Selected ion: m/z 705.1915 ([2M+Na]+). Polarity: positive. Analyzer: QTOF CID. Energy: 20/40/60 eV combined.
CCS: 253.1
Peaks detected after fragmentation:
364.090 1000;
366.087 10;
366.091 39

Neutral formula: C15H17F2N3O2S.
